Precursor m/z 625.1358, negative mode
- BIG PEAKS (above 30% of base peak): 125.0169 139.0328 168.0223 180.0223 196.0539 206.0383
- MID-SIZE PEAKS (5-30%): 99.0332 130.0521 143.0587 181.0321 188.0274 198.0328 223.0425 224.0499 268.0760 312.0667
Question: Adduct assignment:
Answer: [2M-H]-
Question: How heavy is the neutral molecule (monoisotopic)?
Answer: 313.0717
Question: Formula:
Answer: C14H16ClNO5
Question: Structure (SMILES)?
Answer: C1COC(C(=O)N(CC(=O)O)Cc2ccc(Cl)cc2)CO1
Question: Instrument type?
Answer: Bruker timsTOF Pro 2
Question: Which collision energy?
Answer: 60 eV
Question: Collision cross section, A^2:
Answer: 242.1
